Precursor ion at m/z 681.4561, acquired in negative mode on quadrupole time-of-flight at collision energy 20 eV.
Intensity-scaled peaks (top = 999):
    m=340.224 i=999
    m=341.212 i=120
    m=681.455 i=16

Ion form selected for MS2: [2M-H]-
Neutral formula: C17H31N3O4
Give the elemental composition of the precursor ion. C34H61N6O8-
